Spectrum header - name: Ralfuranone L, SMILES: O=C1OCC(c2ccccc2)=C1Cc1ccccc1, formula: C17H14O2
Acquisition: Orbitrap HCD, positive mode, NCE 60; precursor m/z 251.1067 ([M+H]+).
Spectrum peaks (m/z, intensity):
{91.0540, 1000} C7H7+
{115.0540, 866} C9H7+
{117.0697, 460} C9H9+
{127.0539, 65} C10H7+
{128.0617, 110} C10H8+
{145.0645, 130} C10H9O+
{189.0696, 79} C15H9+
{190.0780, 95} C15H10+
{203.0857, 146} C16H11+
{204.0933, 134} C16H12+
{215.0855, 210} C17H11+
